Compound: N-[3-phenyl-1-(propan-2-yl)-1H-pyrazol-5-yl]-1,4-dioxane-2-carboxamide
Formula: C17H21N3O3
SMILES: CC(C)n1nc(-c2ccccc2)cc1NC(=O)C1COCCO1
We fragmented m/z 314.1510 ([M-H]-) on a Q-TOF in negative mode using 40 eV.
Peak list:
BEGIN PEAKS
'158.072': 1.00 [C9H8N3-]
'184.052': 0.39 [C10H6N3O-]
'200.116': 0.03
'210.067': 0.03 [C12H8N3O-]
'228.077': 0.41 [C12H10N3O2-]
'272.104': 0.16 [C14H14N3O3-]
'314.151': 0.18 [C17H20N3O3-]
END PEAKS
Ion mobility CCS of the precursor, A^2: 184.3
